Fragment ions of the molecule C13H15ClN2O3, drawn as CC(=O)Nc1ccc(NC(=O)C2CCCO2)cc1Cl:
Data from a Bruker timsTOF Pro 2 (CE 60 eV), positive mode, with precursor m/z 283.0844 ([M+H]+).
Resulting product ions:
108.069 100
141.022 96
107.061 35
71.049 35
114.011 29
80.049 19
Ion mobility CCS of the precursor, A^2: 168.0
